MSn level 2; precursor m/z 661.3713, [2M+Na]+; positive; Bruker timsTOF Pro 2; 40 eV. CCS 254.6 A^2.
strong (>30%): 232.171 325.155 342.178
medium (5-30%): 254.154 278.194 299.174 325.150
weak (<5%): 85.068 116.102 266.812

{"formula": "C17H25N3O3", "fragments": "342.178 C17H25N3NaO3+; 232.171 C15H22NO+", "rdbe": "7", "smiles": "COc1ccccc1CC1CCCN(C(C)C(=O)NC(N)=O)C1"}
